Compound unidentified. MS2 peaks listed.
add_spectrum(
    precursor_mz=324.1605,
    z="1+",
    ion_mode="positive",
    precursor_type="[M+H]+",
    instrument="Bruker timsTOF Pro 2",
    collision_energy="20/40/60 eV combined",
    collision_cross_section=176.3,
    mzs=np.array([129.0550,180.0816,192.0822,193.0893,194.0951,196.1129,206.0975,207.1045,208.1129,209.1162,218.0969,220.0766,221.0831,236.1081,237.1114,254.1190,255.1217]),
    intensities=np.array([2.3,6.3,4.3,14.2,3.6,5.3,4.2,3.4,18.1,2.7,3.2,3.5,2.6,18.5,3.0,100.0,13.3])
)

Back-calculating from [M+H]+, 324.1605 - 1.0073 yields a neutral mass of 323.1532 Da.
Got 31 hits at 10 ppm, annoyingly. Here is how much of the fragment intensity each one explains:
C20H21NO3 +3.3 ppm, 90%
C12H25N3O5S +5.4 ppm, 89%
C13H18FN7O2 +8.1 ppm, 86%
Tie-break: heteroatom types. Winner C20H21NO3 (+3.3 ppm, RDBE 11); runner-up C12H25N3O5S needs more element kinds.
What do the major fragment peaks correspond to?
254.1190 C16H16NO2+, loss of C4H6O
236.1081 C16H14NO+, loss of C4H8O2
208.1129 C15H14N+, loss of C5H8O3
196.1129 C14H14N+, loss of C6H8O3
193.0893 C14H11N+, loss of C6H11O3
192.0822 C14H10N+, loss of C6H12O3
180.0816 C13H10N+, loss of C7H12O3
Cleavage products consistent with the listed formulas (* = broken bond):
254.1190 *OCC(=O)N1c2ccccc2CCc2ccccc21
236.1081 *CC(=O)N1c2ccccc2CCc2ccccc21
196.1129 *N1c2ccccc2CCc2ccccc21
193.0893 *N1c2ccccc2CCc2ccccc21
All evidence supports C20H21NO3 with the connectivity c1ccc2c(c1)CCc1ccccc1N2C(=O)COC(=O)C(C)C.
